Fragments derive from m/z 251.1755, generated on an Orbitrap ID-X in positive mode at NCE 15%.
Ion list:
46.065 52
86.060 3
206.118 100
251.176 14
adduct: [M+H]+
formula: C14H22N2O2
name: rivastigmine
smiles: CCN(C)C(=O)Oc1cccc(C(C)N(C)C)c1
